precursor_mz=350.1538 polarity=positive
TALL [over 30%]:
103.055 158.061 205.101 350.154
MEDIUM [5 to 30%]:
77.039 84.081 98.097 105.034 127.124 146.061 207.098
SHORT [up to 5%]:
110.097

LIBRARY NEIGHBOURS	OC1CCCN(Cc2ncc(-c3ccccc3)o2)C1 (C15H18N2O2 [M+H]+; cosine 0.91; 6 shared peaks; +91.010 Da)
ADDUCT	[M+H]+
FORMULA	C17H23N3O3S
DIAGNOSTIC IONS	84.081 = tetrahydropyridinium (piperidine type); 77.039 = phenyl
GROUPS	tertiary amine, sulfonamide, benzene ring, piperidine
SMILES	C1(CNS(C)(=O)=O)CCCCN1Cc1ncc(-c2ccccc2)o1
NAME	N-({1-[(5-phenyl-1,3-oxazol-2-yl)methyl]piperidin-2-yl}methyl)methanesulfonamide
INSTRUMENT	Bruker timsTOF Pro 2
COLLISION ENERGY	stepped 20/40/60 eV
CCS	183.2
